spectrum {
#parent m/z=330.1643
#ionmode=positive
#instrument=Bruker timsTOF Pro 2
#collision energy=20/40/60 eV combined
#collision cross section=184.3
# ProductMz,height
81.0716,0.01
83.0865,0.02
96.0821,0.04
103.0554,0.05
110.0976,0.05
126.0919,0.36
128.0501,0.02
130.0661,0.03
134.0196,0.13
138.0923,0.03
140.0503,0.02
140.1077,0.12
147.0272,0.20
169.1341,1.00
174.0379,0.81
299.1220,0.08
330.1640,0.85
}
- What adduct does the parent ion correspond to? [M+H]+
- Which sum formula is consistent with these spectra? C18H23N3OS
- In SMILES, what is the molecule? CNC(=O)CC1CCN(Cc2ncc(-c3ccccc3)s2)CC1
